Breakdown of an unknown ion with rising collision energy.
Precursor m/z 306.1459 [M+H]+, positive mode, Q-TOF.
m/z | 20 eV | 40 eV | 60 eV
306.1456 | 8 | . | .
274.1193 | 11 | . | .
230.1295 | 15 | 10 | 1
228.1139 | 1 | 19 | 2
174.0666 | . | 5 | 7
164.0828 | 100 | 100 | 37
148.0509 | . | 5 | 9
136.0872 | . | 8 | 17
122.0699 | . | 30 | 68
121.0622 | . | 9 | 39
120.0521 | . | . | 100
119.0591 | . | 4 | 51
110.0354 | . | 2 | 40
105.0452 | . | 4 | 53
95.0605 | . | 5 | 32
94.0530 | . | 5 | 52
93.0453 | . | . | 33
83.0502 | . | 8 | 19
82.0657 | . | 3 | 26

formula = C15H19N3O4
smiles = COC(=O)CCCCC(=O)Nc1cc(-c2ccc(C)o2)n[nH]1
